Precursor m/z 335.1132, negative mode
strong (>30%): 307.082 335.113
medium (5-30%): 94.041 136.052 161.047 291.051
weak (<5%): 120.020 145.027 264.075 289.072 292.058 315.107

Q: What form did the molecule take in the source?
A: [M-H]-
Q: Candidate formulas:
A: C11H13FN10O2 (-0.7 ppm), C16H15F3N4O (+2.0 ppm), C14H12N10O (+2.7 ppm), C10H20N6O5S (-3.3 ppm), C16H21ClN4S (+8.7 ppm); 67 CHNOPSFCl formulas within 10 ppm
Q: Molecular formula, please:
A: C16H15F3N4O
Q: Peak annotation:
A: 307.082 C14H10F3N4O-, 292.058 C13H7F3N4O-, 291.051 C13H6F3N4O-, 289.072 C14H8F3N4-, 264.075 C13H9F3N3-, 161.047 C7H5N4O-, 94.041 C4H4N3-
Q: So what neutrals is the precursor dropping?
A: C2H4 (ethylene) to 307.082
Q: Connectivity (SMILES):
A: Nc1ncncc1C(=O)NC1(c2cccc(C(F)(F)F)c2)CCC1
Q: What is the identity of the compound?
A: 4-amino-N-{1-[3-(trifluoromethyl)phenyl]cyclobutyl}pyrimidine-5-carboxamide
Q: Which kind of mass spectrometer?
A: Bruker timsTOF Pro 2
Q: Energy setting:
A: 20/40/60 eV combined
Q: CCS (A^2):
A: 176.1
